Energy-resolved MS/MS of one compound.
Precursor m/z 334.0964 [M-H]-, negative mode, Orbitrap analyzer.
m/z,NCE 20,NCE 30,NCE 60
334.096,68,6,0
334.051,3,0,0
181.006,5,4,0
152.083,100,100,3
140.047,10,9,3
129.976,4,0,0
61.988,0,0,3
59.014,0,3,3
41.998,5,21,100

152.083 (C7H10N3O-) is most intense at low collision energy but is overtaken by 41.998 (CNO-) at high collision energy.
Fragments	152.083 C7H10N3O-; 41.998 CNO-
Formula	C16H18ClN3O3
Smiles	Cc1nn(C)c(C)c1C(=O)NC(CC(=O)O)c1cccc(Cl)c1
